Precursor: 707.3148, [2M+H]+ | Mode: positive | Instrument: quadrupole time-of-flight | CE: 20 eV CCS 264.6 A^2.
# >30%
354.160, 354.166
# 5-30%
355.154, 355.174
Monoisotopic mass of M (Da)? 353.1540. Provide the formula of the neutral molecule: C20H20FN3O2.
